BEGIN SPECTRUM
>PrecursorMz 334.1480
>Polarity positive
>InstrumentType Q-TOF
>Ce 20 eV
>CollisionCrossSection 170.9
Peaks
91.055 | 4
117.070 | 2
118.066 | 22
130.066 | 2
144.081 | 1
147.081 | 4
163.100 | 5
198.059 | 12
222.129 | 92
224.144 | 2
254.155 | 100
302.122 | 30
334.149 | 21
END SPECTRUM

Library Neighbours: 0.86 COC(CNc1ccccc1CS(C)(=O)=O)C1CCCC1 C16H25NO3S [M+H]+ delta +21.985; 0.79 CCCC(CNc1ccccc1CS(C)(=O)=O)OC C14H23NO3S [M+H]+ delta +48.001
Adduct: [M+H]+
Neutral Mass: 333.1399
Formula: C18H23NO3S
Fragments: 302.122 C17H20NO2S+, 254.155 C17H20NO+, 222.129 C16H16N+
Neutral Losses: CH4O (methanol) to 302.122
Smiles: COC(CNc1ccccc1CS(C)(=O)=O)Cc1ccccc1
